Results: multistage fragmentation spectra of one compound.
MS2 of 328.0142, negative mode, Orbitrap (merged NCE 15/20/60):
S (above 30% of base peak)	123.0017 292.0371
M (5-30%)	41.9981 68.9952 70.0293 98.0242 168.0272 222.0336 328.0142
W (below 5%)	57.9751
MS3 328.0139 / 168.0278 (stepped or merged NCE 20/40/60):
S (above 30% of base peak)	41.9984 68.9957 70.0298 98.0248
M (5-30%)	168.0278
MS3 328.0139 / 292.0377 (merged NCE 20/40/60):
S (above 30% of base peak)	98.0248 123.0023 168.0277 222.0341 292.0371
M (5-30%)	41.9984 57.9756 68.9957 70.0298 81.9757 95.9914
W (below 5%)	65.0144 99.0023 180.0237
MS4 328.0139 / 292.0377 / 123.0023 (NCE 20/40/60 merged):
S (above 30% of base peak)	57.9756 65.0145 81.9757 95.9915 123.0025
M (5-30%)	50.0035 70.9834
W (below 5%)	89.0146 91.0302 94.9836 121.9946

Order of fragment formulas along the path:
C10H10ClF3N3O2S-, minus C5H5ClN2S gives C5H5F3NO2-
C10H10ClF3N3O2S-, minus ClH gives C10H9F3N3O2S-, minus C5H6F3NO2 gives C5H3N2S-
Q: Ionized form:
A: [M+Cl]-
Q: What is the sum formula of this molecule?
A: C10H10F3N3O2S
Q: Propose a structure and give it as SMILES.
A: CC(O)(CNC(=O)c1csc2cncn12)C(F)(F)F
